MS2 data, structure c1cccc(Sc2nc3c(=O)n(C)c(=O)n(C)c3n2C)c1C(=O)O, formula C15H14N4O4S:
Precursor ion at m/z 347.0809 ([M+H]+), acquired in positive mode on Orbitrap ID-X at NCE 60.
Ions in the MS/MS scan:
Ion m/z: 137.0054, 162.0007, 272.0491, 257.0254, 108.0555, 203.0273, 193.0720, 244.0539, 109.0105, 153.0003, 123.0439, 176.0165
Intensity: 1.00, 0.74, 0.49, 0.30, 0.21, 0.18, 0.13, 0.09, 0.09, 0.06, 0.06, 0.06
